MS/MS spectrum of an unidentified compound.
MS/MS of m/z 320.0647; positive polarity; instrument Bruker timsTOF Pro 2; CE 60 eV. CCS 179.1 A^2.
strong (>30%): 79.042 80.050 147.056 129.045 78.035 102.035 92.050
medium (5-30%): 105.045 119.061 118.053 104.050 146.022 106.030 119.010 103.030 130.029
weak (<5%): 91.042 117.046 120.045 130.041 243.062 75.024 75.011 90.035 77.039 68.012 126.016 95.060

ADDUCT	[M+H]+
FORMULA	C15H8F3N3O2
SMILES	O=C(Nc1ccc(F)c(F)c1F)c1cc(-c2cccnc2)on1
NAME	5-(pyridin-3-yl)-N-(2,3,4-trifluorophenyl)-1,2-oxazole-3-carboxamide
